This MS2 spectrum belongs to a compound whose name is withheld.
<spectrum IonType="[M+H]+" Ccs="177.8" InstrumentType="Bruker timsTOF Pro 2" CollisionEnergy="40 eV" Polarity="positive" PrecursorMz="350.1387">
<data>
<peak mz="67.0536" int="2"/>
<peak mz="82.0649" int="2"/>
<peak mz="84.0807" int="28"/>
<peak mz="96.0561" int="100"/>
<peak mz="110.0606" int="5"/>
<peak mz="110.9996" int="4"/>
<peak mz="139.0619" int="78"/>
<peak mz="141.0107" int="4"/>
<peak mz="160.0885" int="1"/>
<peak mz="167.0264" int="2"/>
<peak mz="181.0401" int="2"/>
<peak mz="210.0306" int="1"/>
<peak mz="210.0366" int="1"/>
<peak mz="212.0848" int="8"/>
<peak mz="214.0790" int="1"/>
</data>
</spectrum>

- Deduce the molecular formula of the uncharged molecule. C16H20ClN5O2
- Enter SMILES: c1cccc(Cl)c1OC1CCN(C(=O)NCc2ncnn2C)CC1
